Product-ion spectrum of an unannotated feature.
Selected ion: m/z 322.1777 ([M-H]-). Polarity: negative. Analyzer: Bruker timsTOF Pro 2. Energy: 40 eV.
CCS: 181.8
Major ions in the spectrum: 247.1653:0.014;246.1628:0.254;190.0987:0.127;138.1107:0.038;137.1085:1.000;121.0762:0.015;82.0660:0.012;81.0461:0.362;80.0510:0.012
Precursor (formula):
C16H24N3O4-
Major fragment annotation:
246.1628 C14H20N3O-; 137.1085 C8H13N2-; 81.0461 C4H5N2-
Write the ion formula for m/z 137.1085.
C8H13N2-
Identify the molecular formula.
C16H25N3O4
Proposed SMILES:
COC1CC(CC(=O)O)N(C(=O)c2cnn(CC(C)C)c2C)C1
